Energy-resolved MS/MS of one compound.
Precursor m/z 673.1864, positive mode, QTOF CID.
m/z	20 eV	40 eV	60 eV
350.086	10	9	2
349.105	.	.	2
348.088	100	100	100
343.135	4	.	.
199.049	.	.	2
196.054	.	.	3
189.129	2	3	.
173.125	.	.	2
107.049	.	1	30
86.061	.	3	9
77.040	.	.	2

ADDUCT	[2M+Na]+
FORMULA	C15H19NO5S
SMILES	O=C(O)C1(NS(=O)(=O)c2ccc3c(c2)CCCC3)CCOC1
